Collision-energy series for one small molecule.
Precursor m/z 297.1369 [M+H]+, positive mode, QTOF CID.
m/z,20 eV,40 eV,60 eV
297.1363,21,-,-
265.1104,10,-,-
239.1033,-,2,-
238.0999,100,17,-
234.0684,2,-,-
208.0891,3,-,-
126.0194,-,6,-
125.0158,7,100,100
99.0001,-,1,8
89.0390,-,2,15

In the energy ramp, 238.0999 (C13H17ClNO+) starts as the base peak and 125.0158 (C7H6Cl+) ends as it.
Fragments: 238.0999 C13H17ClNO+; 125.0158 C7H6Cl+; 89.0390 C7H5+
Formula: C15H21ClN2O2
Smiles: CNC(=O)C1(COC)CCCN1Cc1ccccc1Cl
Name: 1-[(2-chlorophenyl)methyl]-2-(methoxymethyl)-N-methylpyrrolidine-2-carboxamide
